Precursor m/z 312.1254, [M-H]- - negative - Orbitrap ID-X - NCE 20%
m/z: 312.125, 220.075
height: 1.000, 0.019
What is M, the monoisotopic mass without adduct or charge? 313.1327. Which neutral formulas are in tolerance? C19H15N5 (-0.2 ppm), C13H22F3NO2S (+1.1 ppm), C16H16FN5O (-3.9 ppm); 18 CHNOPSFCl formulas within 5 ppm. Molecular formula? C19H15N5. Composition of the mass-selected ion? C19H14N5-. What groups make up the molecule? nitrile, benzene ring, pyridine, imidazole. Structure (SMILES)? Cc1cc(NCc2ccccn2)n2c(nc3ccccc32)c1C#N.
